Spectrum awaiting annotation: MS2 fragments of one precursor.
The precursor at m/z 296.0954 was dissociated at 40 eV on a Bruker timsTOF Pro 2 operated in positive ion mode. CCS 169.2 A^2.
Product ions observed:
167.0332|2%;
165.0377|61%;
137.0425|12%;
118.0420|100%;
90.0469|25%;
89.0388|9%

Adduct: [M+H]+. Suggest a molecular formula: C14H17NO4S. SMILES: CSCc1ccc(C(=O)N2CCOCC2C(=O)O)cc1.
